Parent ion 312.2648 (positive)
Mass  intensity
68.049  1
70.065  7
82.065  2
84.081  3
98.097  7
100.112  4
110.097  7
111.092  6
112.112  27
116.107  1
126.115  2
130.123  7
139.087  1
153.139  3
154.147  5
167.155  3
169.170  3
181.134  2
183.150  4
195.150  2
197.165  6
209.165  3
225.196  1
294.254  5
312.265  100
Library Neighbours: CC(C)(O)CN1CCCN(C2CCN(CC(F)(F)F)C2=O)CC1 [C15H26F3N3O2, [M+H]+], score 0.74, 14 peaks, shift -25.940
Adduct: [M+H]+
Neutral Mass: 311.2573
Formula: C17H33N3O2
Precursor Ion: C17H34N3O2+
Fragments: 130.123 C7H16NO+, 112.112 C7H14N+, 110.097 C7H12N+, 98.097 C6H12N+, 70.065 C4H8N+
Smiles: CC(C)N1CCCC(N2CCCN(CC(C)(C)O)CC2)C1=O
Instrument: Bruker timsTOF Pro 2
Collision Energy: 20/40/60 eV combined
Ccs: 172.6
